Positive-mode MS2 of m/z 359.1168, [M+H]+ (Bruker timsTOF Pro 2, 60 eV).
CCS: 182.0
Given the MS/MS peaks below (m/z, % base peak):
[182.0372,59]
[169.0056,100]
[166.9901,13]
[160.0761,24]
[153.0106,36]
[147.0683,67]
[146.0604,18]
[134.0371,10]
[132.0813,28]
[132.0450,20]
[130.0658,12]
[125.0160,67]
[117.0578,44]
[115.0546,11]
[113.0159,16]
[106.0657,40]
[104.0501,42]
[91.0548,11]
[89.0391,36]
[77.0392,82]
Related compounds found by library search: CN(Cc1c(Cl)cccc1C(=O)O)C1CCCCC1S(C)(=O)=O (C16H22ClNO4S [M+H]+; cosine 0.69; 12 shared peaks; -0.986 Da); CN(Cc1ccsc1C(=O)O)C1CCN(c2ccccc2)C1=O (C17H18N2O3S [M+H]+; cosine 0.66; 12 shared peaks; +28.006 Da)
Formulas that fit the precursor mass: C15H20FN2O5P (+0.4 ppm), C13H23FO8S (-0.7 ppm), C15H12F2N8O (-1.9 ppm), C19H19ClN2O3 (+3.1 ppm); 105 CHNOPSFCl formulas within 10 ppm
Formula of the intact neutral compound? C19H19ClN2O3
Formula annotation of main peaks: 182.0372 C9H9ClNO+; 169.0056 C8H6ClO2+; 153.0106 C8H6ClO+; 125.0160 C7H6Cl+; 117.0578 C8H7N+; 106.0657 C7H8N+; 104.0501 C7H6N+; 77.0392 C6H5+
What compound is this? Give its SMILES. CN(Cc1c(Cl)cccc1C(=O)O)C1CCN(c2ccccc2)C1=O
